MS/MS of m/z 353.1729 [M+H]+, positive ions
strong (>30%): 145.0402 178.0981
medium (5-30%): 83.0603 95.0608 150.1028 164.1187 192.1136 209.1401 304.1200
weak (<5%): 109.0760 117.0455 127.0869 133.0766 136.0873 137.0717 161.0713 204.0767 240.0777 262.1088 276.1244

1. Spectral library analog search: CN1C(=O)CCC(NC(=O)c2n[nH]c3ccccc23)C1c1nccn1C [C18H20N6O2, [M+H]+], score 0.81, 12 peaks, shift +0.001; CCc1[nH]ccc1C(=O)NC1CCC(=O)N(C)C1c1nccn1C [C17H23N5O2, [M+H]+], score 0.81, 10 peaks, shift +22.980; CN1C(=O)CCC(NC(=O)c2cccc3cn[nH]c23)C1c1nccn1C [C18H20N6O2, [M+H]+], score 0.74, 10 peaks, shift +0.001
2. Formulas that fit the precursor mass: C16H25N4O3P (-2.3 ppm), C18H20N6O2 (+2.4 ppm), C13H21ClN10 (+4.8 ppm); 57 CHNOPSFCl formulas within 10 ppm
3. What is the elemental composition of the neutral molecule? C18H20N6O2
4. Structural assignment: CN1C(=O)CCC(NC(=O)c2n[nH]c3ccccc23)C1c1cncn1C
5. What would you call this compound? N-[(2R,3R)-1-methyl-2-(1-methyl-1H-imidazol-5-yl)-6-oxopiperidin-3-yl]-1H-indazole-3-carboxamide
6. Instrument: Bruker timsTOF Pro 2
7. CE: 40 eV
8. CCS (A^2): 187.9
